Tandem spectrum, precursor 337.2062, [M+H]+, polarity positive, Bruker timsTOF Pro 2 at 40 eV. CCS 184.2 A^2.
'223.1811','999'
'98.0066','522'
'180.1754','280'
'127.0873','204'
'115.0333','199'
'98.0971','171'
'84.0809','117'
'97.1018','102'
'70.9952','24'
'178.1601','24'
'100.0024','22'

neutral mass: 336.1984
candidate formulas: C17H34ClO2P (+1.3 ppm), C17H28N4OS (+1.6 ppm), C14H29FN4O2S (-1.8 ppm), C19H26F2N2O (-7.1 ppm); 24 CHNOPSFCl formulas within 10 ppm
formula: C17H28N4OS
fragments: 223.1811 C13H23N2O+; 180.1754 C12H22N+; 98.0066 C4H4NS+
groups: tertiary amine; urea; piperidine; thiazole
smiles: O=C(NCc1cscn1)NC1CCN(CC2CCCCC2)CC1
